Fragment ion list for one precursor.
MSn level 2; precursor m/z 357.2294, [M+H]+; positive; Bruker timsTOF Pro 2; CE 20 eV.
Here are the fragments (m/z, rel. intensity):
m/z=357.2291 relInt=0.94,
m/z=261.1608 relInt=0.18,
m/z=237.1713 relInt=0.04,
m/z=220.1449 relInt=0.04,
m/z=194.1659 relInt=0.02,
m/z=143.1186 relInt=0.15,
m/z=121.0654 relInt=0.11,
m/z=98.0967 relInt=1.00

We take [M+H]+, so the intact neutral weighs 357.2294 - 1.0073 = 356.2221 Da.
Searched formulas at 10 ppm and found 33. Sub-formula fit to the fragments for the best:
C17H29FN4O3 -0.7 ppm, 100%
C18H33N2O3P -2.1 ppm, 100%
C20H28N4O2 +2.5 ppm, 100%
C19H33ClN2O2 -2.6 ppm, 100%
Coverage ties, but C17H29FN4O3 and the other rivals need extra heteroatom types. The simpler C20H28N4O2 is right (+2.5 ppm; RDBE 9).
Fragment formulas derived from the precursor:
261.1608 C15H21N2O2+, loss of C5H8N2
237.1713 C12H21N4O+, loss of C8H8O
220.1449 C12H18N3O+, loss of C8H11NO
143.1186 C7H15N2O+, loss of C13H14N2O
121.0654 C8H9O+, loss of C12H20N4O
98.0967 C6H12N+, loss of C14H17N3O2
Annotated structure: 2-(3,5-dimethyl-1H-pyrazol-4-yl)-N-(4,5,6,7-tetrahydro-1-benzofuran-4-yl)azepane-1-carboxamide (C20H28N4O2), Cc1n[nH]c(C)c1C1CCCCCN1C(=O)NC1CCCc2occc21
